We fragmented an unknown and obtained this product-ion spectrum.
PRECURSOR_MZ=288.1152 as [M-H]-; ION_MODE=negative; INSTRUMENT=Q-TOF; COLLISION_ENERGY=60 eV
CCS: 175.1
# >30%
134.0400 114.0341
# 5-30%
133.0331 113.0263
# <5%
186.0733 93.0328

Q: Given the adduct [M-H]-, what is the neutral mass? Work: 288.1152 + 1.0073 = 289.1225 Da.
Considering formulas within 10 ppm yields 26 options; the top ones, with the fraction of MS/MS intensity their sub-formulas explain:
C15H16FN3O2 -0.6 ppm, 100%
C8H13F2N9O +4.7 ppm, 100%
C10H19N5O3S +5.6 ppm, 100%
C13H15F4N3 +7.8 ppm, 99%
C11H12FN9 +8.7 ppm, 99%
Spectrum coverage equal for C15H16FN3O2 and C8H13F2N9O. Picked C15H16FN3O2, -0.6 ppm, RDBE 9.
Proposed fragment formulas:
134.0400 C8H5FN-, loss of C7H10N2O2
133.0331 C8H4FN-, loss of C7H11N2O2
114.0341 C8H4N-, loss of C7H11FN2O2
113.0263 C8H3N-, loss of C7H12FN2O2
Rough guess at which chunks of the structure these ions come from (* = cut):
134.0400 *c1cc2c(F)cccc2[nH]1
133.0331 *c1cc2c(F)cccc2[nH]1
114.0341 *c1cc2c(*)cccc2[nH]1
113.0263 *c1cc2c(*)cccc2[nH]1
The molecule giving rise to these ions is NC(=O)C1CCN(C(=O)c2cc3c(F)cccc3[nH]2)CC1 (C15H16FN3O2).
